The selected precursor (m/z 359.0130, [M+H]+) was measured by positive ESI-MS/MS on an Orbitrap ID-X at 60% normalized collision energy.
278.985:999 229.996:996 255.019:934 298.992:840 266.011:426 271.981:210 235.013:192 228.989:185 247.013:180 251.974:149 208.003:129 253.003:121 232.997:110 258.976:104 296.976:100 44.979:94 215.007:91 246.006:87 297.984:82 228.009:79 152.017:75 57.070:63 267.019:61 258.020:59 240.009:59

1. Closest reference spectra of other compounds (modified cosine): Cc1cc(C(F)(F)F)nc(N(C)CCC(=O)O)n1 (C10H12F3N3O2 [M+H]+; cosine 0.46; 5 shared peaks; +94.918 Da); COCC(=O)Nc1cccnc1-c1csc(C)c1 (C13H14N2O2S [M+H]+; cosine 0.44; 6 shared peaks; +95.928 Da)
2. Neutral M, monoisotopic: 358.0058
3. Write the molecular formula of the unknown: C14H9F3N2O2S2
4. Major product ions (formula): 298.992 C12H6F3N2S2+, 278.985 C12H5F2N2S2+, 271.981 C11H5F3NS2+, 229.996 C11H6N2S2+, 228.989 C11H5N2S2+
5. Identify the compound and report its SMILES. S(Cc1cccs1)c1nc(C(F)(F)F)cc(C(=O)OC)c1C#N
